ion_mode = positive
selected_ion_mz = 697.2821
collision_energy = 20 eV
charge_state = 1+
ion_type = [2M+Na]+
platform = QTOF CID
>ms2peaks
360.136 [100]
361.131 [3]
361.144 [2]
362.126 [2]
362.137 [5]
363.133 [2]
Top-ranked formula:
C16H23N3O3S
